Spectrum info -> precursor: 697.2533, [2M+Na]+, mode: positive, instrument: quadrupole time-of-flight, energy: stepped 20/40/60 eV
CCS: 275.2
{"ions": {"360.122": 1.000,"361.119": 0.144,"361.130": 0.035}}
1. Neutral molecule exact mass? 337.1314
2. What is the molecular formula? C20H19NO4
3. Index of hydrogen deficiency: 12
